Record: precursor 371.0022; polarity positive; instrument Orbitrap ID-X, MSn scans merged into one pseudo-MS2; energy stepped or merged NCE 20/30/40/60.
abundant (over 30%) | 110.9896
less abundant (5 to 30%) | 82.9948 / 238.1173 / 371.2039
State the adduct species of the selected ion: [M+H]+. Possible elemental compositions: C15H12Cl2N2O3S (+1.0 ppm), C8H11ClF3N2O7P (+1.3 ppm), C19H8F2O2S2 (+4.2 ppm), C11H4F2N6O5S (+4.7 ppm), C21H7ClN2OS (-5.0 ppm); 91 CHNOPSFCl formulas within 5 ppm. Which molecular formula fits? C15H12Cl2N2O3S. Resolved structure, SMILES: O=C(NCC1CN(c2ccc(Cl)c(Cl)c2)C(=O)O1)c1cccs1.
